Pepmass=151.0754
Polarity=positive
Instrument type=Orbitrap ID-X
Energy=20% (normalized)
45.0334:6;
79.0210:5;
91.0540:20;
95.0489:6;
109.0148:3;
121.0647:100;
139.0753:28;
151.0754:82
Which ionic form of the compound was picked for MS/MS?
[M+H-H2O]+
Formula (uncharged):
C9H12O3
Annotated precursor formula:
C9H11O2+
What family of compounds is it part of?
Methoxybenzenes
Any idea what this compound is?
2,4-Dimethoxybenzyl alcohol
Give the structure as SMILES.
COc1ccc(CO)c(OC)c1
